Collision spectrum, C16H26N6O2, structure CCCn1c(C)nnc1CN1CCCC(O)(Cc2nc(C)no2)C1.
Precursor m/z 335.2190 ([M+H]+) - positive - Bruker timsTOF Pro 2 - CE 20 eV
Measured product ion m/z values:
335.219 (53); 317.207 (5); 210.124 (100); 192.114 (2); 126.103 (24); 112.076 (2)
